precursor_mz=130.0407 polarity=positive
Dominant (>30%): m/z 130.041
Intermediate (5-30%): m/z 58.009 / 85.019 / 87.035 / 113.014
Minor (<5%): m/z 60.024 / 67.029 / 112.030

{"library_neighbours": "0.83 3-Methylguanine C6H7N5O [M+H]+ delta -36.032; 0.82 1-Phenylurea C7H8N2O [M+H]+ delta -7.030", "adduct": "[M+H]+", "formula": "C4H4FN3O", "class": "Diazines / Pyrimidines and pyrimidine derivatives", "smiles": "Nc1[nH]c(=O)ncc1F", "name": "5-Fluorocytosine", "instrument": "Orbitrap ID-X, MSn scans merged into one pseudo-MS2", "collision_energy": "merged NCE 20/40/45/60"}
